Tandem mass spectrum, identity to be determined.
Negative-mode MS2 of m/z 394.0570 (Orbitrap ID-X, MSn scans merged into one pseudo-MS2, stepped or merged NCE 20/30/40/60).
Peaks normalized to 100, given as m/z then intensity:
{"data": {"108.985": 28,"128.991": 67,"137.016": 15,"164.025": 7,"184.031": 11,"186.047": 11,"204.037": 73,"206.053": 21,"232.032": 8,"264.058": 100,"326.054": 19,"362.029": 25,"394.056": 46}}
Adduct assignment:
[M-H]-
Anyone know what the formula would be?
C18H13ClF3N3O2
Assigned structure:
COC(=O)C1=C(C)NC(c2ncc(F)cc2F)=NC1c1ccc(F)cc1Cl
Assigned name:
Bay 41-4109 racemate
